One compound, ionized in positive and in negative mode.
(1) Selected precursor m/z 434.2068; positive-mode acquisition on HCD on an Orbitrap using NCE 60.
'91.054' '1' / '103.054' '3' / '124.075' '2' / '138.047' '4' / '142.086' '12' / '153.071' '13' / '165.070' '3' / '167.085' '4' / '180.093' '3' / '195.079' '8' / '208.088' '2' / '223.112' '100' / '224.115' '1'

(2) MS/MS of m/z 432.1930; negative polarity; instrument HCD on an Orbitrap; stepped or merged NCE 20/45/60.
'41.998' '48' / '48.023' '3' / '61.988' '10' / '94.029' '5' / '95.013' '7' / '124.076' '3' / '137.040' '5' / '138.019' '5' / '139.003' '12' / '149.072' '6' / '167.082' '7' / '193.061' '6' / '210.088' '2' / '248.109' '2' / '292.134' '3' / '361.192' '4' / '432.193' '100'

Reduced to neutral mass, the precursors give 433.1995 from 434.2068 as [M+H]+, 433.2003 from 432.1930 as [M-H]-.
formula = C25H27N3O4
fragments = from the [M+H]+ precursor, 223.112 C16H15O+; 195.079 C14H11O+; 167.085 C13H11+; 142.086 C7H12NO2+
smiles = c1cc(-c2ccc(CNC(=O)C3CCC4(CC3)NC(=O)NC4=O)cc2)cc2c1OC(C)C2
